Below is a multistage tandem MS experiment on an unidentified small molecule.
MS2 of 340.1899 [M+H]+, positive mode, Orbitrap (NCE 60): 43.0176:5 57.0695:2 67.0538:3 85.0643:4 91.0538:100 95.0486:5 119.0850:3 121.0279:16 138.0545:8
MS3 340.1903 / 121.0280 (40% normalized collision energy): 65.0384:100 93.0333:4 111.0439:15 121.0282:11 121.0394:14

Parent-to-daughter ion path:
C21H26NO3+, minus C14H21NO gives C7H5O2+
Deduce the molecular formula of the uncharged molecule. C21H25NO3
In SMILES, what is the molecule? CCC(NC(=O)c1ccc(OCC2CCCO2)cc1)c1ccccc1
